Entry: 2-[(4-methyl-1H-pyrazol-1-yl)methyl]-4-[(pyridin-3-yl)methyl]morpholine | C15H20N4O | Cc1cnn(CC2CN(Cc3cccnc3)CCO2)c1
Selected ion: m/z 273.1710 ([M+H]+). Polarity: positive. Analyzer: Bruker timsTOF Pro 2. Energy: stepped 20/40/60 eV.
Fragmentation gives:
83.061	2	C4H7N2+
92.050	34	C6H6N+
94.066	42	C6H8N+
95.063	7
98.061	28	C5H8NO+
121.076	10	C7H9N2+
139.087	18	C7H11N2O+
180.114	19	C9H14N3O+
191.118	9	C11H15N2O+
273.172	100	C15H21N4O+
Ion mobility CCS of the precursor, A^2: 159.1
